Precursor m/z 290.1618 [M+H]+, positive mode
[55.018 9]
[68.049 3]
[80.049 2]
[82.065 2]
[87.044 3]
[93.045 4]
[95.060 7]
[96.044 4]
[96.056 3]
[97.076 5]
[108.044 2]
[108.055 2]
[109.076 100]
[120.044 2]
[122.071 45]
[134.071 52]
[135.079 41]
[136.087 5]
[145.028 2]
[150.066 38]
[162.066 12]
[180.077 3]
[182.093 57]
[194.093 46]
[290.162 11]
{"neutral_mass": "289.1539", "candidate_formulas": "C14H19N5O2 (+2.2 ppm), C12H24N3O3P (-3.5 ppm), C14H27NOS2 (+3.9 ppm), C13H24ClN3O2 (-4.1 ppm), C11H23ClF3N3 (+4.4 ppm); 7 CHNOPSFCl formulas within 5 ppm", "formula": "C14H19N5O2", "groups": "ester; methoxy; pyrazole", "smiles": "COC(=O)C1CCc2nnc(Cn3nc(C)cc3C)n2C1", "instrument": "Orbitrap ID-X", "collision_energy": "NCE 45%"}
